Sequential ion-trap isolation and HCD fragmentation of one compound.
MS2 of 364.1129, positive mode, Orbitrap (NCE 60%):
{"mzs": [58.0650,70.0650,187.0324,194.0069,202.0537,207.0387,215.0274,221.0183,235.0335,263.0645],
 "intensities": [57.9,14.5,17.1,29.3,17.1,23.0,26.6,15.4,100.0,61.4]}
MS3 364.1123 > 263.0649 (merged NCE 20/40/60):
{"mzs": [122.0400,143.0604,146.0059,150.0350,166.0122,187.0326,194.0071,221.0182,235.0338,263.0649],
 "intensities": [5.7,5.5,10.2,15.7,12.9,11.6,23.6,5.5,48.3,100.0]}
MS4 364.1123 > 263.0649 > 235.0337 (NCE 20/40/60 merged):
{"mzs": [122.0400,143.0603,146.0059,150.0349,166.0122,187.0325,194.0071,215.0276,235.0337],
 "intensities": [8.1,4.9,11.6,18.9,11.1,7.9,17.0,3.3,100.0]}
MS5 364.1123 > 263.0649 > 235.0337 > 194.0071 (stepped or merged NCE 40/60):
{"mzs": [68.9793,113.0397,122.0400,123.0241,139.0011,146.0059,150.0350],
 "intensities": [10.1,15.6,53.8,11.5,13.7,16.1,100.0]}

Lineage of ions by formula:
C17H19FN3O3S+ -(C4H7NO2)-> C13H12FN2OS+ -(C2H4)-> C11H8FN2OS+ -(C2H3N)-> C9H5FNOS+
ADDUCT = [M+H]+
FORMULA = C17H18FN3O3S
CLASS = Quinoline carboxylic acids
SMILES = CN1CCN(c2c(F)cc3c(=O)c(C(=O)O)cn4c3c2SCC4)CC1
NAME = Rufloxacin
